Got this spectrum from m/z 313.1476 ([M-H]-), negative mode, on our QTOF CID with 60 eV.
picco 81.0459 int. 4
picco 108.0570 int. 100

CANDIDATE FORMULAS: C9H21ClF2N8 (+1.0 ppm), C17H19FN4O (+1.9 ppm), C18H28Cl2 (-6.1 ppm), C12H22N6O2S (+7.6 ppm), C10H24FN4O4P (+9.4 ppm); 35 CHNOPSFCl formulas within 10 ppm
FORMULA: C17H19FN4O
FRAGMENTS: 108.0570 C5H6N3-; 81.0459 C4H5N2-
SMILES: Cc1nnccc1NC(=O)NCC1(c2cccc(F)c2)CCC1
